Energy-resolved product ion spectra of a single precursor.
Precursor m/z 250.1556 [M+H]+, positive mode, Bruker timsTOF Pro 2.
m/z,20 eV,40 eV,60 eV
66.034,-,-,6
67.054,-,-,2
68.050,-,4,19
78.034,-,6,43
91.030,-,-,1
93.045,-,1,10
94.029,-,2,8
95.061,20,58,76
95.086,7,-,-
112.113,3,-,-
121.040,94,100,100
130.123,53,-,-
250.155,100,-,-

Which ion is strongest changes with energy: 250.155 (C13H20N3O2+) at the low end, 121.040 (C6H5N2O+) at the high end.
Annotate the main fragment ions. 130.123 C7H16NO+; 121.040 C6H5N2O+; 95.061 C5H7N2+; 93.045 C5H5N2+; 78.034 C5H4N+; 68.050 C4H6N+. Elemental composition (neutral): C13H19N3O2. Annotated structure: CC1(CO)CCCC1NC(=O)Nc1cccnc1.
